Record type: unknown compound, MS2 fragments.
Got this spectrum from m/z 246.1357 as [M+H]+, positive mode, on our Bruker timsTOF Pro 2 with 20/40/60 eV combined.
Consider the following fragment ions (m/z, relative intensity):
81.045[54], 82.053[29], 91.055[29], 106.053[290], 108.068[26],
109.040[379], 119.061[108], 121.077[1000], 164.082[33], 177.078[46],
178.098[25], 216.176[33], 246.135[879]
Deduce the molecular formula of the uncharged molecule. C12H15N5O
Structure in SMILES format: Cn1nccc1C(=O)N1CCCC1c1ncc[nH]1
